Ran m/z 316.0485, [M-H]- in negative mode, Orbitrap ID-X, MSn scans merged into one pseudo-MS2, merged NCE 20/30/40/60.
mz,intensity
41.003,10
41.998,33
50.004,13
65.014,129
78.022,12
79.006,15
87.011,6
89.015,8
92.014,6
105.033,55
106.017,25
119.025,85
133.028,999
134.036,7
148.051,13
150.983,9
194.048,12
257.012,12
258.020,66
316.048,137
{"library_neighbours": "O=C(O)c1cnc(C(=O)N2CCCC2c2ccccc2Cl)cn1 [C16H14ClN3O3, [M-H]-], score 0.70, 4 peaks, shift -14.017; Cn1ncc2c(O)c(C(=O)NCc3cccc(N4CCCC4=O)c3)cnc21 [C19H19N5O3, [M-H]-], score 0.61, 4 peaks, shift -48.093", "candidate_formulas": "C12H16Cl2F3NO (-1.0 ppm), C15H12ClN3O3 (-3.0 ppm), C10H9F2N5O5 (-4.4 ppm); 32 CHNOPSFCl formulas within 5 ppm", "formula": "C15H12ClN3O3", "fragments": "133.028 C6H3N3O-; 65.014 C3HN2-; 41.998 CNO-", "smiles": "COc1ccc(Cc2nc(-c3ccc(=O)[nH]c3)no2)cc1Cl", "name": "5-{5-[(3-CHLORO-4-METHOXYPHENYL)METHYL]-1,2,4-OXADIAZOL-3-YL}-1,2-DIHYDROPYRIDIN-2-ONE"}
